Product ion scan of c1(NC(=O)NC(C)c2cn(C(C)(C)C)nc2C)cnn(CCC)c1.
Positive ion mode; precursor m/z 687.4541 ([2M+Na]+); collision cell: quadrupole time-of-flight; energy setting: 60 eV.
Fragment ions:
[355.223,1.00] <C17H28N6NaO+>; [165.140,0.10] <C10H17N2+>; [161.106,0.08] <C8H14N2Na+>; [109.077,0.05] <C6H9N2+>; [191.094,0.03]
Collision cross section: 269.2
